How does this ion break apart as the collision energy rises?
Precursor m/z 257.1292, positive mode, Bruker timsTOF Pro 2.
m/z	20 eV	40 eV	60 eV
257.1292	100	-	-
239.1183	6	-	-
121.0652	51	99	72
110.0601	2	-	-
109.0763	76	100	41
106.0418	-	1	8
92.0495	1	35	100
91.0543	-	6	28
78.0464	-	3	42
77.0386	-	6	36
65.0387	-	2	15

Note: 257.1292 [C15H17N2O2+] is the top peak at low CE, replaced by 92.0495 [C6H6N+] once the energy is high.
Q: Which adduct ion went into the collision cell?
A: [M+H]+
Q: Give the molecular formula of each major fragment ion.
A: 121.0652 C8H9O+; 109.0763 C6H9N2+; 92.0495 C6H6N+; 91.0543 C7H7+; 78.0464 C6H6+; 77.0386 C6H5+; 65.0387 C5H5+
Q: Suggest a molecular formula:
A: C15H16N2O2
Q: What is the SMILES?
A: COc1ccc(CC(=O)Nc2cc(C)ccn2)cc1
